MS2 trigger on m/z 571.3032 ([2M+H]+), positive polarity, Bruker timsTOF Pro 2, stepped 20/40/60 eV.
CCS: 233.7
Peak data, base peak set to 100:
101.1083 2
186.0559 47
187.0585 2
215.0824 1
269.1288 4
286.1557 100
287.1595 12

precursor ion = C32H39N6O4+
fragments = 286.1557 C16H20N3O2+; 269.1288 C16H17N2O2+; 186.0559 C11H8NO2+
formula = C16H19N3O2
smiles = Cc1c(C(=O)N2CCC(N)CC2)c(O)nc2ccccc12
